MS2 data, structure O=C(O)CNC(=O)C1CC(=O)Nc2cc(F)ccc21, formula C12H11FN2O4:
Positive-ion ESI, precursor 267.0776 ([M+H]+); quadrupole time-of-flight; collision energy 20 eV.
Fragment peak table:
30-100%: 164.0514 [C9H7FNO+]
5-30%: 221.0732 [C11H10FN2O2+], 192.0464 [C10H7FNO2+]
0-5%: 146.0408 [C9H5FN+], 267.0779 [C12H12FN2O4+]
